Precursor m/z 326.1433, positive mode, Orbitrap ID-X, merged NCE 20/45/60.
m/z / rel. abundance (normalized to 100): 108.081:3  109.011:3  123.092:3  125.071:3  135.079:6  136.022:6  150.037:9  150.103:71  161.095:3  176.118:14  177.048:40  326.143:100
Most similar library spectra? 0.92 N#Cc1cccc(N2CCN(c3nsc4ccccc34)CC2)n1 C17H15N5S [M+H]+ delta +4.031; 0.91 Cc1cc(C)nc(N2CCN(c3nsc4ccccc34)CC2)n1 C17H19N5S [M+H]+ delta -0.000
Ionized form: [M+H]+
Give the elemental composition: C17H19N5S
Structure, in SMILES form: CCc1cnc(N2CCN(c3nc4ccccc4s3)CC2)nc1
Name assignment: 2-[4-(5-ethylpyrimidin-2-yl)piperazin-1-yl]-1,3-benzothiazole
